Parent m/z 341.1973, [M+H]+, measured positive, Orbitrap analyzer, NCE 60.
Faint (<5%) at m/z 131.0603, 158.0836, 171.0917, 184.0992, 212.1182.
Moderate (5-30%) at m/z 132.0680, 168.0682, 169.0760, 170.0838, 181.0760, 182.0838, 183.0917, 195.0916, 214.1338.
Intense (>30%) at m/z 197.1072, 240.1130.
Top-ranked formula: C19H24N4O2. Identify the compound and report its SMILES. O=C(NCC1CCCO1)N1CCC(c2ccc3cccnc3n2)CC1.
